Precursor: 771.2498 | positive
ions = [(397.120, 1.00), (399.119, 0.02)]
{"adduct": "[2M+Na]+", "neutral_mass": "374.1300", "formula": "C19H22N2O4S", "rdbe": "10", "instrument": "Bruker timsTOF Pro 2", "collision_energy": "60 eV", "ccs": "259.9"}
